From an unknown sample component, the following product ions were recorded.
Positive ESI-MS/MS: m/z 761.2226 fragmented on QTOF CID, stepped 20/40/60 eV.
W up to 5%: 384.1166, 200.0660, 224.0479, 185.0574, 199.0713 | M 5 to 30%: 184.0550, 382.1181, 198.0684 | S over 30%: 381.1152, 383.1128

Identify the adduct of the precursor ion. [2M+H]+
The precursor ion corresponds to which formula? C34H43Cl2N8O4S2+
Key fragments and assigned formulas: 198.0684 C10H13ClNO+
Neutral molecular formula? C17H21ClN4O2S
RDBE: 9
Structural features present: urea, benzene ring, morpholine, aryl chloride
Structure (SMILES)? CCCCc1nnc(NC(=O)N2CCOC(c3ccccc3Cl)C2)s1
